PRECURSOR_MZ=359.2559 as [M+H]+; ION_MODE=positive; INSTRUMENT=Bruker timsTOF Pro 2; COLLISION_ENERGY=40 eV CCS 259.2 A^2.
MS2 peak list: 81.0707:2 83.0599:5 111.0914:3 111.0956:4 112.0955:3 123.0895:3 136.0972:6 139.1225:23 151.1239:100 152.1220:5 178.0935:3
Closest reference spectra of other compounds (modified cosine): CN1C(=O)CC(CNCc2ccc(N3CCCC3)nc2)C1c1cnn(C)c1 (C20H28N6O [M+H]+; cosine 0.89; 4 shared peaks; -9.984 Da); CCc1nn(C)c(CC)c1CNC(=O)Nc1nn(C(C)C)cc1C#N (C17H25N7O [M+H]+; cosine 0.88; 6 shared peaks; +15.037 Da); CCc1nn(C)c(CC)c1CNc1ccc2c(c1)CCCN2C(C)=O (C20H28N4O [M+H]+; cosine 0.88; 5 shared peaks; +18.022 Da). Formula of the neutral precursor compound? C19H30N6O. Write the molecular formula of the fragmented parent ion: C19H31N6O+. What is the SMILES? CCc1nn(C)c(CC)c1CNCC1CC(=O)N(C)C1c1cnn(C)c1.
